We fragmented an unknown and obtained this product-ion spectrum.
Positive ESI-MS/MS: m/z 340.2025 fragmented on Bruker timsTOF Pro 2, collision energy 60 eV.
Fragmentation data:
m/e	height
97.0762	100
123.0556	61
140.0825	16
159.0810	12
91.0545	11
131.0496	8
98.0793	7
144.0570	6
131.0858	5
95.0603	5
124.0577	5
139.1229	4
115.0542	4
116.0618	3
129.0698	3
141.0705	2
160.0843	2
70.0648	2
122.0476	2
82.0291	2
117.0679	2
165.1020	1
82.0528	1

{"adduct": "[M+H]+", "formula": "C20H25N3O2", "groups": "amide; benzene ring; furan; pyrazole", "smiles": "CCCn1nc(C)c(C(=O)NC(C)c2oc3ccccc3c2C)c1C"}
